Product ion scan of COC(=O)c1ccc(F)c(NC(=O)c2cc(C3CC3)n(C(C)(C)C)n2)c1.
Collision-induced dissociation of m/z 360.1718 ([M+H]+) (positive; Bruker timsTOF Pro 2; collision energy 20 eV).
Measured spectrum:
# ≤ 5 %
272.0828 [C14H11FN3O2+],360.1716 [C19H23FN3O3+]
# 5–30 %
191.1186
# > 30 %
135.0562,304.1094 [C15H15FN3O3+]
Ion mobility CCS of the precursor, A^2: 193.1
